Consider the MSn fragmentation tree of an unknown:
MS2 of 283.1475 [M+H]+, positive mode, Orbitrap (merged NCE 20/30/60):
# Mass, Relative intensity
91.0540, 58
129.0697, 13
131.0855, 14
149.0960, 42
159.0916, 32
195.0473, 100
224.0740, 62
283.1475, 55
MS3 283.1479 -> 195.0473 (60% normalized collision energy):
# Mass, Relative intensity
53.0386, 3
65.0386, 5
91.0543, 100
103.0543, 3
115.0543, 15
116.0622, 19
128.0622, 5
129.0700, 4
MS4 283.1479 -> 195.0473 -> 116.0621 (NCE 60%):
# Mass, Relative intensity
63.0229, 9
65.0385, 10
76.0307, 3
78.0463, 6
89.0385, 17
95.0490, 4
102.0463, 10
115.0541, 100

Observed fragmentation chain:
C14H23N2O2S+ -(C4H12N2)-> C10H11O2S+ -(CH3O2S)-> C9H8+
{"formula": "C14H22N2O2S", "smiles": "CC(N)CCNS(=O)(=O)c1ccc2c(c1)CCCC2"}
